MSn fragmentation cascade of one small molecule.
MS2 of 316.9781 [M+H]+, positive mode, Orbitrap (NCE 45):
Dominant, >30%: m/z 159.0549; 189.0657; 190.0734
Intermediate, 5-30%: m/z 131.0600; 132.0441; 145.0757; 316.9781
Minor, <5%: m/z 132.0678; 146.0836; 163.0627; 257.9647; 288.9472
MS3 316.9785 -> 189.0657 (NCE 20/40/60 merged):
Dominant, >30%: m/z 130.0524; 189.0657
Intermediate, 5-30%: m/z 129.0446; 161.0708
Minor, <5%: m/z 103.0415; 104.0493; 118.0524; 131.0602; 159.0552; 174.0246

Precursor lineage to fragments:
C10H10IN2O2+ -(HI)-> C10H9N2O2+
Q: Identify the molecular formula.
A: C10H9IN2O2
Q: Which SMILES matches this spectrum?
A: COC(=O)c1ccc2c(I)n(C)nc2c1
